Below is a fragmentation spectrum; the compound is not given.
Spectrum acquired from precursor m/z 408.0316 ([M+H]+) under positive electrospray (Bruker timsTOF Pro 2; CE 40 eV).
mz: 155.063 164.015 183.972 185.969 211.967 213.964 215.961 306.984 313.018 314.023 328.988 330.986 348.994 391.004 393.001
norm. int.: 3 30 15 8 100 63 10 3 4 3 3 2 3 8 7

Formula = C18H12Cl2FN3O3
Smiles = Cc1onc(-c2ccc(Cl)cc2Cl)c1C(=O)Nc1ccc(F)c(C(N)=O)c1
